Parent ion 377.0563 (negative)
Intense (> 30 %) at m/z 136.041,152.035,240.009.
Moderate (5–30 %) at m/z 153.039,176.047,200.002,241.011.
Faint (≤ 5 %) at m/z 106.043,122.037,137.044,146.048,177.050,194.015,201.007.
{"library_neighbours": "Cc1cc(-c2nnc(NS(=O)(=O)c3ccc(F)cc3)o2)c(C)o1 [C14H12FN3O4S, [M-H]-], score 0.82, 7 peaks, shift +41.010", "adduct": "[M-H]-", "formula": "C15H14N4O6S", "smiles": "Cc1oc(C)cc1-c1nnc(NS(=O)(=O)c2ccc([N+](=O)[O-])cc2C)o1", "name": "N-[5-(2,5-dimethylfuran-3-yl)-1,3,4-oxadiazol-2-yl]-2-methyl-4-nitrobenzene-1-sulfonamide", "instrument": "Bruker timsTOF Pro 2", "collision_energy": "40 eV", "ccs": "187.5"}
